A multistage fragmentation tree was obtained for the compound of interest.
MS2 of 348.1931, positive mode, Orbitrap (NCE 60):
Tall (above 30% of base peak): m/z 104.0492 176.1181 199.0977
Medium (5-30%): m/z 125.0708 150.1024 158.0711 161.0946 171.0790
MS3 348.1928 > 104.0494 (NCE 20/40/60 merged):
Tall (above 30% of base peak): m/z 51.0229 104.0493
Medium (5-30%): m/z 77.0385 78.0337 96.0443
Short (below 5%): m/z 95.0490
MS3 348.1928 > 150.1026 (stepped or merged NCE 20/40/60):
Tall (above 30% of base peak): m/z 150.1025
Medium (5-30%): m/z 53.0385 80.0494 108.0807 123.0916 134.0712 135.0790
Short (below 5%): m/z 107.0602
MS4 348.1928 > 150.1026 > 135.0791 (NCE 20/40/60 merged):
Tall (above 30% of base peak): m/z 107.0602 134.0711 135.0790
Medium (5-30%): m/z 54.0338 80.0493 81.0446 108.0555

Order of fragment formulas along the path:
C19H22N7+ -(C11H10N4)-> C8H12N3+ -(CH3)-> C7H9N3+
1. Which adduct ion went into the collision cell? [M+H]+
2. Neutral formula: C19H21N7
3. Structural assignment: CCc1cnc(N2CCN(c3ccc(-c4ccncc4)nn3)CC2)nc1
